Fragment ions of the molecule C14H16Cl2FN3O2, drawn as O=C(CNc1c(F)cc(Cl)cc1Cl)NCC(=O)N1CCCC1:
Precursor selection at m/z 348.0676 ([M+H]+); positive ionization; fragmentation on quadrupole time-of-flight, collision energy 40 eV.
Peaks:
big peaks, above 30% of base peak:
72.081 [C4H10N+]; 129.103 [C6H13N2O+]; 191.979 [C7H5Cl2FN+]
small peaks, below 5%:
84.081 [C5H10N+]; 112.076 [C6H10NO+]; 169.098 [C8H13N2O2+]
CCS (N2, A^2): 180.0
